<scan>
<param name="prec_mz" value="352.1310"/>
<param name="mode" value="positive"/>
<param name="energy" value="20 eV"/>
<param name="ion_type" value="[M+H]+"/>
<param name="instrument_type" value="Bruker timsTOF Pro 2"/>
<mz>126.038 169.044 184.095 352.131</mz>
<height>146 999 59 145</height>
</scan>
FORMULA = C14H20F3N3O2S
FRAGMENTS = 184.095 C7H13F3NO+; 126.038 C6H8NS+
NAME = N-[(5-ethyl-1,3-thiazol-2-yl)methyl]-2,2-dimethyl-6-(trifluoromethyl)morpholine-4-carboxamide
SMILES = CCc1cnc(CNC(=O)N2CC(C(F)(F)F)OC(C)(C)C2)s1
